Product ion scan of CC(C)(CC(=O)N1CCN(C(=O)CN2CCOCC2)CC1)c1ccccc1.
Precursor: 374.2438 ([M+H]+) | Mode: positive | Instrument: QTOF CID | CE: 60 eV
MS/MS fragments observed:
100.0761	100 <C5H10NO+>
91.0547	6
70.0657	6 <C4H8N+>
119.0858	4 <C9H11+>
72.0815	3 <C4H10N+>
